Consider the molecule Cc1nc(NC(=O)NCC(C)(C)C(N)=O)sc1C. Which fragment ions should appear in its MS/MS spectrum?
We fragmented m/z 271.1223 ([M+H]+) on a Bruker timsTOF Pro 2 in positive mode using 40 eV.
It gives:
87.0267,68
100.0761,162
117.1026,25
128.0169,61
129.0486,58
155.0278,999
